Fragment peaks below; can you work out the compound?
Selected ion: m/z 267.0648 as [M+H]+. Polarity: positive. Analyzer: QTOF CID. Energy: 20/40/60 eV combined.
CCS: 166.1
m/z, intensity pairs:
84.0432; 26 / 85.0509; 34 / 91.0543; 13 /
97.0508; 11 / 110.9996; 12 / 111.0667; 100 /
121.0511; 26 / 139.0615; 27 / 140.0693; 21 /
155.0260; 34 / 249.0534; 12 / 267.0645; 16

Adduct [M+H]+ -> M = 267.0648 - 1.0073 = 266.0575 Da
Mass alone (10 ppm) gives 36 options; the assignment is C11H11ClN4O2, error +1.8 ppm, RDBE 8.
Taking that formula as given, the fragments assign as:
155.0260 C8H8ClO+, loss of C3H4N4O
139.0615 C5H7N4O+, loss of C6H5ClO
121.0511 C5H5N4+, loss of C6H7ClO2
111.0667 C4H7N4+, loss of C7H5ClO2
110.9996 C6H4Cl+, loss of C5H8N4O2
91.0543 C7H7+, loss of C4H5ClN4O2
85.0509 C2H5N4+, loss of C9H7ClO2
Fragment-to-structure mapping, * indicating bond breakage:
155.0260 *C(C)Oc1cccc(Cl)c1
139.0615 *C(C)C(=O)Nc1nnc[nH]1
110.9996 *c1cccc(Cl)c1
85.0509 *Nc1nnc[nH]1
Identified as c1ccc(OC(C)C(=O)Nc2nnc[nH]2)cc1Cl (molecular formula C11H11ClN4O2).
